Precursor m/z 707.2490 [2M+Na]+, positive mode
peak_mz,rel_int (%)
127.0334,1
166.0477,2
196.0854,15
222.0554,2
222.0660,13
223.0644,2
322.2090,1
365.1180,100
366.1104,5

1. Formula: C18H16F2N4O
2. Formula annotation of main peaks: 365.1180 C18H16F2N4NaO+
3. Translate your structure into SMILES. c1ccccc1-n1nc(NC(=O)NCc2ccc(F)cc2F)cc1C
4. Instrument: Bruker timsTOF Pro 2
5. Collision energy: 60 eV
6. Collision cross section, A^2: 253.8
